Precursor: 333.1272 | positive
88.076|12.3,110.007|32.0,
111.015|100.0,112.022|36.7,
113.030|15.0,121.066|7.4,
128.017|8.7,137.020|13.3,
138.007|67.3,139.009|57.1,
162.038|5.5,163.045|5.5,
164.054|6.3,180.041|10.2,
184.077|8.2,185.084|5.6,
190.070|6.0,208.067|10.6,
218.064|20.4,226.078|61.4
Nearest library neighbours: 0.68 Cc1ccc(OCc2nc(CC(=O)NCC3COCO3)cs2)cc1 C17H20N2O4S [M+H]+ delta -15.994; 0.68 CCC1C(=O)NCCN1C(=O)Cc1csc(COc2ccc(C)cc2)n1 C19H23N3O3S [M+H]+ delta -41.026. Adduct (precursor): [M+H]+. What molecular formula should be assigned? C17H20N2O3S. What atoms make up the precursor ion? C17H21N2O3S+. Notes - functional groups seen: amide; alcohol; benzene ring; thiazole. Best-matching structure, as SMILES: Cc1ccc(OCc2nc(CC(=O)NC3CC(O)C3)cs2)cc1. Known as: 2-{2-[(4-methylphenoxy)methyl]-1,3-thiazol-4-yl}-N-[(1s,3s)-3-hydroxycyclobutyl]acetamide. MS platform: Bruker timsTOF Pro 2. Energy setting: 40 eV. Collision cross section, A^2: 187.0.
